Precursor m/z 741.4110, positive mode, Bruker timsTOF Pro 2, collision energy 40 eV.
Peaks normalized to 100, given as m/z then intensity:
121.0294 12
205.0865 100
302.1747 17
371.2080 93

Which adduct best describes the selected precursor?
[2M+H]+
Molecule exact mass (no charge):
370.2005
Identify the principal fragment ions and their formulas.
371.2080 C20H27N4O3+; 302.1747 C18H24NO3+; 205.0865 C12H13O3+; 121.0294 C7H5O2+
Interpret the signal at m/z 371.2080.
C20H27N4O3+
Which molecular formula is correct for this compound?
C20H26N4O3
Assigned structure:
O=C(c1ccc(OC2CCOCC2)cc1)N1CCCC(Cn2ccnn2)C1
